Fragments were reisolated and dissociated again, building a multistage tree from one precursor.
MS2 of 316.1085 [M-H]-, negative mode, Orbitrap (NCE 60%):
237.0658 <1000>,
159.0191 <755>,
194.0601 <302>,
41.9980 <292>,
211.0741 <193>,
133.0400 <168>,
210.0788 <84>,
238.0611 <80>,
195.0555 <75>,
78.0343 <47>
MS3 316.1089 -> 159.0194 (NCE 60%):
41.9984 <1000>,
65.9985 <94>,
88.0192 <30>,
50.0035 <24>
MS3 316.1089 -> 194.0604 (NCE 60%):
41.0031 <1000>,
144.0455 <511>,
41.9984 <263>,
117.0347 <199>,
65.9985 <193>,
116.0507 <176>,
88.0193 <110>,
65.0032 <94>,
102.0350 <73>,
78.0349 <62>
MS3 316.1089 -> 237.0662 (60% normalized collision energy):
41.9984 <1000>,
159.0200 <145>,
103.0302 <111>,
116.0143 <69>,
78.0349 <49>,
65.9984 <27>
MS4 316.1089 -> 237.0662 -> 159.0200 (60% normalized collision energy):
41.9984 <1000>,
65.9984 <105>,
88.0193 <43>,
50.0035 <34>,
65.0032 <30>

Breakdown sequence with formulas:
C19H14N3O2- -(C11H11N)-> C8H3N2O2-
C19H14N3O2- -(C6H6N2O)-> C13H8NO-
C19H14N3O2- -(C5H5N)-> C14H9N2O2- -(C6H6)-> C8H3N2O2-
1. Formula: C19H15N3O2
2. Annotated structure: O=C(Nc1ccc(NC(=O)c2cccnc2)cc1)c1ccccc1
